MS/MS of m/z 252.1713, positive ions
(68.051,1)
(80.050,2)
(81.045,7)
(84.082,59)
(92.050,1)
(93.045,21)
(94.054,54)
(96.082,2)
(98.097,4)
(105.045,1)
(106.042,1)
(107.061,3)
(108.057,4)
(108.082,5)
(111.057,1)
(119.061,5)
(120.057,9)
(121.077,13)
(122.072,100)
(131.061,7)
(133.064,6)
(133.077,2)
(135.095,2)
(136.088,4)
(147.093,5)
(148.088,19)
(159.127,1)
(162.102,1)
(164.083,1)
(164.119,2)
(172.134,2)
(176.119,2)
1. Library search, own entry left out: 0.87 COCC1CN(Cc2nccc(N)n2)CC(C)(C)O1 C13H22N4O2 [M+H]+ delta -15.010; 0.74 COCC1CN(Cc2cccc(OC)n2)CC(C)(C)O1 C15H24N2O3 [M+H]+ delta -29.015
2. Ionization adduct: [M+H]+
3. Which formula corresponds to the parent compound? C13H21N3O2
4. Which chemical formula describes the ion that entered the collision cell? C13H22N3O2+
5. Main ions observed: 148.088 C8H10N3+, 131.061 C8H7N2+, 122.072 C6H8N3+, 121.077 C7H9N2+, 120.057 C6H6N3+, 94.054 C5H6N2+, 93.045 C5H5N2+, 84.082 C5H10N+
6. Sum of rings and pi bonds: 5
7. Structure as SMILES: c1ccnc(CN2CC(COC)OC(C)(C)C2)n1
8. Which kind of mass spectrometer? Bruker timsTOF Pro 2
9. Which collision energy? 40 eV
10. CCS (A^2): 157.2
